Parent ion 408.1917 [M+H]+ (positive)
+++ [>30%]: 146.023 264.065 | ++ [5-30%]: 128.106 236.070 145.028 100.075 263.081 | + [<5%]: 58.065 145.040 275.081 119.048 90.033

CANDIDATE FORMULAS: C23H25N3O4 (-0.2 ppm), C20H26FN3O5 (-3.0 ppm), C13H32ClFN5O4P (-5.0 ppm); 51 CHNOPSFCl formulas within 5 ppm
FORMULA: C23H25N3O4
FRAGMENTS: 264.065 C16H10NO3+, 236.070 C15H10NO2+, 146.023 C8H4NO2+, 145.028 C9H5O2+, 128.106 C7H14NO+
DIAGNOSTIC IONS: 100.075 = methylene-morpholinium
SMILES: O=C(Nc1ccccc1C(=O)NCCCN1CCOCC1)c1cc2ccccc2o1
INSTRUMENT: Orbitrap ID-X
COLLISION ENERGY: 60% (normalized)
